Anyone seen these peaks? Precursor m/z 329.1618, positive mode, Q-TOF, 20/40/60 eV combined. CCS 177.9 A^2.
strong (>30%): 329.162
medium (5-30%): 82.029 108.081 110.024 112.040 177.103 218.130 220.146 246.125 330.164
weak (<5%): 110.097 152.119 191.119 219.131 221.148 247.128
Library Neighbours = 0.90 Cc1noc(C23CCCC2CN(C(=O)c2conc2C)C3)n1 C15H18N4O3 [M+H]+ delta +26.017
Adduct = [M+H]+
Neutral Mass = 328.1535
Formula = C17H20N4O3
Smiles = Cc1nocc1C(=O)N1CC2CCCC2(c2nnc(C3CC3)o2)C1
